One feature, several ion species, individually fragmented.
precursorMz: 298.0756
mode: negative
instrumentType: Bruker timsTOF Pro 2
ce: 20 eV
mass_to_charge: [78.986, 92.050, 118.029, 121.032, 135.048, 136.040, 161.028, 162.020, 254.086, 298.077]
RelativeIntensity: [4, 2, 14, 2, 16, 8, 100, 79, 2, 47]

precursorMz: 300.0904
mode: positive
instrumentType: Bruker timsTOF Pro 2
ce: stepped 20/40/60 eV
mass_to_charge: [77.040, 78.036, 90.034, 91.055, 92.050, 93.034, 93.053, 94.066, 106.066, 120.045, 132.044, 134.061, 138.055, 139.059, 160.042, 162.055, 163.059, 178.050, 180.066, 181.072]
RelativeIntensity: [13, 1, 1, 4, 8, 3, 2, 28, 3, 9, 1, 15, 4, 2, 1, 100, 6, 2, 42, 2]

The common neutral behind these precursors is 299.0829 from 298.0756 as [M-H]-; 299.0831 from 300.0904 as [M+H]+.
Candidate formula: C13H17NO5S
Identify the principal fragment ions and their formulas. from the [M+H]+ precursor, 180.066 C9H10NO3+; 162.055 C9H8NO2+; 134.061 C8H8NO+; 94.066 C6H8N+; 77.040 C6H5+
Proposed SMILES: CC(C)(C)S(=O)(=O)CC(=O)Nc1cccc(C(=O)O)c1
